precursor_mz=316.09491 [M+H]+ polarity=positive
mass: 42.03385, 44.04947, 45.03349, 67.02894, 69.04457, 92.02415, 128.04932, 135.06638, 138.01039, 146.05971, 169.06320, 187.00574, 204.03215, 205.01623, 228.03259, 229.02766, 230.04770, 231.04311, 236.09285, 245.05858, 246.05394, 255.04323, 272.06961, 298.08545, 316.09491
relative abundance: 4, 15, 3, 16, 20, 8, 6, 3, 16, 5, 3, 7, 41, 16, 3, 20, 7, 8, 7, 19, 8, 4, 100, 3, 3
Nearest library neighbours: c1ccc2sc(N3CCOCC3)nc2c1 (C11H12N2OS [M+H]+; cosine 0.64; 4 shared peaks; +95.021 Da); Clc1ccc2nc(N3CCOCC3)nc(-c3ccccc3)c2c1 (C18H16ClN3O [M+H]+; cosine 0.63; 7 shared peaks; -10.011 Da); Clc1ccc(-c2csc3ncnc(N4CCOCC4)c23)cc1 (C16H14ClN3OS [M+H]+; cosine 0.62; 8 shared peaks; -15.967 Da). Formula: C15H14ClN5O. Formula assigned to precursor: C15H15ClN5O+. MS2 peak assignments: 272.06961 C13H11ClN5+; 229.02766 C11H6ClN4+; 204.03215 C10H7ClN3+. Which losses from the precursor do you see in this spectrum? C4H9NO (morpholine) to 229.02766. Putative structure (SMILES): N#Cc1c(N)nc(N2CCOCC2)nc1-c1ccc(Cl)cc1. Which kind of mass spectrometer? Orbitrap ID-X. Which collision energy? 60% (normalized).
